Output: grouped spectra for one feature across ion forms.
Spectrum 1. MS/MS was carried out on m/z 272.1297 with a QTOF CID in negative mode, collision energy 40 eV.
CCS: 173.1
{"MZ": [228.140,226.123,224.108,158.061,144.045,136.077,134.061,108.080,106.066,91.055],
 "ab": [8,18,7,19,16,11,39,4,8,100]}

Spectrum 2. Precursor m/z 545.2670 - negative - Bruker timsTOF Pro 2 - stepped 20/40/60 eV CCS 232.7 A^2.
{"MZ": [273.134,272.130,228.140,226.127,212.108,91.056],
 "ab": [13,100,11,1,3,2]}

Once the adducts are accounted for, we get 273.1370 from 272.1297 as [M-H]-; 273.1371 from 545.2670 as [2M-H]-.
{"formula": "C16H19NO3", "fragments": "from the [2M-H]- precursor, 272.130 C16H18NO3-, 228.140 C15H18NO-", "smiles": "Cc1ccccc1C(=O)N1CCC2(CC1)CC2C(=O)O"}
